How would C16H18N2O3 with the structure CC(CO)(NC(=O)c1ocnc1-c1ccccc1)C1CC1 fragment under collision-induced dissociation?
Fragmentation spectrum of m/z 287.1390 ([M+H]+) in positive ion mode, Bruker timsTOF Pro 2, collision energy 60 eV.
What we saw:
77.038 <6>
79.054 <8>
81.070 <3>
89.039 <100>
91.055 <12>
106.065 <8>
116.050 <39>
117.034 <8>
CCS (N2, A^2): 164.8
